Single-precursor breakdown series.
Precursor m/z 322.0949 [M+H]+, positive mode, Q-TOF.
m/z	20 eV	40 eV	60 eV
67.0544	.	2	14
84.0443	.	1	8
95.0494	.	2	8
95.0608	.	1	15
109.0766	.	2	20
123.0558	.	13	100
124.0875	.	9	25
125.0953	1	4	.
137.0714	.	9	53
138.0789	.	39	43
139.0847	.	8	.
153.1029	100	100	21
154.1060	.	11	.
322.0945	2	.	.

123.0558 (C6H7N2O+) becomes the base peak at high energy, while 153.1029 (C8H13N2O+) holds that role at low energy.
Which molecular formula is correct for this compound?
C11H14F3N5OS
Propose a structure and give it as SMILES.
FC(F)(F)c1nnc(NCc2c(CC)nn(C)c2OC)s1
